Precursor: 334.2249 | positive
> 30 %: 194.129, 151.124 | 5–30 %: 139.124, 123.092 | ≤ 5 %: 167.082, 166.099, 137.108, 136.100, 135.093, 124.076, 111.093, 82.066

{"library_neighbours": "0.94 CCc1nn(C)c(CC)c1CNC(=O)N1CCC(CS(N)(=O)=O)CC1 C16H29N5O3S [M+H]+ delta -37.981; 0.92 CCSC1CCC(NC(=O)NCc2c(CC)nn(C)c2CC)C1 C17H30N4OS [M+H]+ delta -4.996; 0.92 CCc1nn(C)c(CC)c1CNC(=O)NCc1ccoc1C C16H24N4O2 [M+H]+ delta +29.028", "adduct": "[M+H]+", "formula": "C17H27N5O2", "groups": "urea, pyrazole", "smiles": "n1c(CC)c(CNC(=O)NC(C)c2c(C)noc2C)c(CC)n1C", "instrument": "Bruker timsTOF Pro 2", "collision_energy": "40 eV", "ccs": "172.4"}
